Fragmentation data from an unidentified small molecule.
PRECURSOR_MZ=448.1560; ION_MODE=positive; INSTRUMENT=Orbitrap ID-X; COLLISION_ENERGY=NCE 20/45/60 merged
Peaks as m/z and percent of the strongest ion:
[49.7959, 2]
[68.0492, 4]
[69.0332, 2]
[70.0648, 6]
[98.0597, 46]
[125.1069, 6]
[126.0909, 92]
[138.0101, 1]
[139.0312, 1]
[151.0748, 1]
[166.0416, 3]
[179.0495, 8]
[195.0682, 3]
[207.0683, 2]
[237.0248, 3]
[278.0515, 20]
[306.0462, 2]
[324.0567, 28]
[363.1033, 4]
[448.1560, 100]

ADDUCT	[M+H]+
FORMULA	C21H26ClN5O2S
SMILES	O=C(NCCCN1CCCC1=O)c1csc(N2CCN(c3ccc(Cl)cc3)CC2)n1
NAME	2-[4-(4-chlorophenyl)piperazin-1-yl]-N-[3-(2-oxopyrrolidin-1-yl)propyl]-1,3-thiazole-4-carboxamide
